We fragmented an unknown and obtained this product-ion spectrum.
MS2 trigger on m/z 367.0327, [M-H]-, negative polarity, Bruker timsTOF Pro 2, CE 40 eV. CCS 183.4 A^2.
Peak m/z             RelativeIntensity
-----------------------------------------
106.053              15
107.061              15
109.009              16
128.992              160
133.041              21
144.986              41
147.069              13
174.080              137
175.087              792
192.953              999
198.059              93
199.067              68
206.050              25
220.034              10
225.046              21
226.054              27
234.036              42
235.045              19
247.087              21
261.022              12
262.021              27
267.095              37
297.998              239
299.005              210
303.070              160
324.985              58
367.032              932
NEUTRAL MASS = 368.0398
FRAGMENTS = 324.985 C13H7ClFN2O3S-; 192.953 C6H3ClFO2S-; 175.087 C10H11N2O-; 174.080 C10H10N2O-; 128.992 C6H3ClF-
FORMULA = C16H14ClFN2O3S
SMILES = O=C(Nc1ccc(NS(=O)(=O)c2ccc(F)c(Cl)c2)cc1)C1CC1
NAME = N-[4-(3-chloro-4-fluorobenzenesulfonamido)phenyl]cyclopropanecarboxamide
